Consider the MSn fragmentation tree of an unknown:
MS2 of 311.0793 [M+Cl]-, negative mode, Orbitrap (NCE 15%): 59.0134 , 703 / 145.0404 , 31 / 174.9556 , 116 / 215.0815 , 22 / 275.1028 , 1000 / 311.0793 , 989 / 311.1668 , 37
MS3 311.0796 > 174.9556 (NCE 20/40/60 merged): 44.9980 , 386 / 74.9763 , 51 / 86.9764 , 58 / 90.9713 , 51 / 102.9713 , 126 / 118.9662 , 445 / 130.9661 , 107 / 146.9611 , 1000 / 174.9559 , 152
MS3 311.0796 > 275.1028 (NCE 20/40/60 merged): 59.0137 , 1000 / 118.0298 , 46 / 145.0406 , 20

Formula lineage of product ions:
C14H16ClN2O4- -(ClH)-> C14H15N2O4-
Chemical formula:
C14H16N2O4
Propose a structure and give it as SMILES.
CC(=O)N(O)C1c2cc(C#N)ccc2OC(C)(C)C1O
